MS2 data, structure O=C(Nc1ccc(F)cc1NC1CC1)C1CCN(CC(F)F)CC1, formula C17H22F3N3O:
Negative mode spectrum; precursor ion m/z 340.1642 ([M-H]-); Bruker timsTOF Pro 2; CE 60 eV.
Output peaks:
over 30%: 135.0370,148.0447 [C8H5FN2-],163.0683 [C9H8FN2-] | 5 to 30%: 115.0302 [C7H3N2-],151.0315 [C7H4FN2O-],161.0520 [C9H6FN2-],187.0672 [C11H8FN2-] | up to 5%: 159.0356 [C9H4FN2-],216.0954
Collision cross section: 183.8
